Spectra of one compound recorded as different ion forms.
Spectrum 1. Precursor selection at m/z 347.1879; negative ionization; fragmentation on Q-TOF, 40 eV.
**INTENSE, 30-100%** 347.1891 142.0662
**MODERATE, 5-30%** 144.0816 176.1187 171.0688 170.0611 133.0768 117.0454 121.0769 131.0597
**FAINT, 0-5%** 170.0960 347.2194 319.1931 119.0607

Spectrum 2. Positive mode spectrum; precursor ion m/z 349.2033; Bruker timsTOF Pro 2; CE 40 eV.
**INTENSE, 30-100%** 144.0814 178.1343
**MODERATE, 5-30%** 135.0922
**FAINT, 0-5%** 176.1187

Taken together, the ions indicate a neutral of 348.1952 from 347.1879 as [M-H]-; 348.1960 from 349.2033 as [M+H]+.
1. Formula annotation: C21H24N4O
2. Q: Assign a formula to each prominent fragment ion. from the [M+H]+ precursor, 178.1343 C10H16N3+, 144.0814 C10H10N+, 135.0922 C8H11N2+
3. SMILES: c1(N2CCN(C(=O)Cc3c[nH]c4c(C)cccc34)CC2)cnccc1C
